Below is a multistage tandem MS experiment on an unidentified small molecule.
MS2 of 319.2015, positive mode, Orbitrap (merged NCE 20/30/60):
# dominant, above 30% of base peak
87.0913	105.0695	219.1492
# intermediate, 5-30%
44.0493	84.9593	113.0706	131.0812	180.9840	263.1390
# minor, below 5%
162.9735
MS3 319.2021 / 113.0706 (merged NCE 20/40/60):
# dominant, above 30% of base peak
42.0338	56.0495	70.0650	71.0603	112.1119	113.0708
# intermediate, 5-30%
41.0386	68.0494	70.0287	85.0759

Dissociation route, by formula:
C18H27N2O3+, minus C13H18O2 gives C5H9N2O+
What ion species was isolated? [M+H]+. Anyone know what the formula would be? C18H26N2O3. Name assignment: tert-butyl 4-(2-o-tolylacetyl)piperazine-1-carboxylate. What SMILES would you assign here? Cc1ccccc1CC(=O)N1CCN(C(=O)OC(C)(C)C)CC1.
